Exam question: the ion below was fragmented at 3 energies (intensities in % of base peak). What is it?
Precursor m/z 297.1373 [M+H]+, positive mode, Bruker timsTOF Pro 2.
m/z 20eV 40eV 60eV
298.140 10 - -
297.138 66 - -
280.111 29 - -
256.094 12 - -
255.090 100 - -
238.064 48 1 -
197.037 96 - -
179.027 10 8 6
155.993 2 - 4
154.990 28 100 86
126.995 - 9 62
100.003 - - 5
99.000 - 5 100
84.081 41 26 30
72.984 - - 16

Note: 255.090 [C12H16ClN2O2+] is the top peak at low CE, replaced by 99.000 [C5H4Cl+] once the energy is high.
Q: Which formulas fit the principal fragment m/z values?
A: 280.111 C15H19ClNO2+, 255.090 C12H16ClN2O2+, 238.064 C12H13ClNO2+, 197.037 C10H10ClO2+, 154.990 C7H4ClO2+, 126.995 C6H4ClO+, 99.000 C5H4Cl+, 84.081 C5H10N+
Q: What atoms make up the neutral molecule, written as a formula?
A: C15H21ClN2O2
Q: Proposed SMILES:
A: CC(C)Oc1ccc(Cl)cc1C(=O)N1CCCC(N)C1
Q: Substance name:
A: 1-[5-chloro-2-(propan-2-yloxy)benzoyl]piperidin-3-amine
